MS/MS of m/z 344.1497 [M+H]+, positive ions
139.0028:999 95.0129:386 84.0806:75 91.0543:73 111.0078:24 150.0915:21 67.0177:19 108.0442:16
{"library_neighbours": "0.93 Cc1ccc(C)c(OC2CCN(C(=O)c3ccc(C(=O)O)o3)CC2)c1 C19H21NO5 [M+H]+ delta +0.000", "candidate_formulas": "C19H21NO5 (+1.3 ppm), C13H22N5O4P (+4.3 ppm), C9H20ClF2N9O (-6.8 ppm), C11H24Cl2FN7 (-8.8 ppm); 54 CHNOPSFCl formulas within 10 ppm", "formula": "C19H21NO5", "fragments": "139.0028 C6H3O4+, 95.0129 C5H3O2+, 91.0543 C7H7+, 84.0806 C5H10N+", "diagnostic_ions": "84.0806 = tetrahydropyridinium (piperidine type)", "smiles": "Cc1cccc(C)c1OC1CCN(C(=O)c2ccc(C(=O)O)o2)CC1", "instrument": "Bruker timsTOF Pro 2", "collision_energy": "60 eV", "ccs": "186.9"}
